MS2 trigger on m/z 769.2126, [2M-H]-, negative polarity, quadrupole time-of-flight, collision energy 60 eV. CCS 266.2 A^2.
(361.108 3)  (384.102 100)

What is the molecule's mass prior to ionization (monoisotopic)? 385.1096
Provide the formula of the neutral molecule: C19H19N3O4S
